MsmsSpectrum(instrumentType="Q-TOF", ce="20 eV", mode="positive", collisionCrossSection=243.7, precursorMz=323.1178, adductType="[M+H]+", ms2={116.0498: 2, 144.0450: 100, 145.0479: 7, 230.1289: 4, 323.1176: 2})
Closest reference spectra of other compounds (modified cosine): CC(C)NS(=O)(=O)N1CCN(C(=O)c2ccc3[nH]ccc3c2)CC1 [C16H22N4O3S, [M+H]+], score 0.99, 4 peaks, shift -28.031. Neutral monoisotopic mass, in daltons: 322.1100. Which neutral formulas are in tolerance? C12H12F2N8O (+1.0 ppm), C14H24ClO4P (+1.4 ppm), C14H18N4O3S (+1.7 ppm), C16H16F2N2O3 (-7.4 ppm), C14H15FN4O4 (+8.7 ppm); 60 CHNOPSFCl formulas within 10 ppm. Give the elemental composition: C14H18N4O3S. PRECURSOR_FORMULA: C14H19N4O3S+. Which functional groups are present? amide, sulfonamide, benzene ring, indole, piperazine. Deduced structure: O=C(c1cccc2cc[nH]c12)N1CCN(S(=O)(=O)NC)CC1.
